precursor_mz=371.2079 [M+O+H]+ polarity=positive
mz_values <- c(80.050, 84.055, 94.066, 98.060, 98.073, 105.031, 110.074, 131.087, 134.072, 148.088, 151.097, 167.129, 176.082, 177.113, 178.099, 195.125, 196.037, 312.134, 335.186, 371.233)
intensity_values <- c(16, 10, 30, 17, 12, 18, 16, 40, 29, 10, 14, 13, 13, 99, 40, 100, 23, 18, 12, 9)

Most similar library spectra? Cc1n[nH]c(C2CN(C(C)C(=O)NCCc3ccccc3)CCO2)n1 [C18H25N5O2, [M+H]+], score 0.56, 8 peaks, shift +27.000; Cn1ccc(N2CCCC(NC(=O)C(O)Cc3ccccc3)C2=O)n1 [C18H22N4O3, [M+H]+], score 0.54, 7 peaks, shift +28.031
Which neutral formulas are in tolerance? C20H26N4O2 (+0.4 ppm), C20H34OS2 (+1.7 ppm), C13H31FN6S2 (+6.1 ppm), C8H23F5N10 (+8.4 ppm); 38 CHNOPSFCl formulas within 10 ppm
Q: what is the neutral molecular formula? C20H26N4O2
Annotated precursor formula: C20H27N4O3+
Give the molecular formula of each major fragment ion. 195.125 C9H15N4O+; 177.113 C9H13N4+; 131.087 C10H11+
Interpret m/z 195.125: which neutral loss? C11H12O2
What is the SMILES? n1cn(C)c(CC2(O)CCCN(C(=O)Cc3cccc(C4CC4)c3)C2)n1
Instrument: Bruker timsTOF Pro 2
Which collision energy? 40 eV
Collision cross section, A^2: 190.5
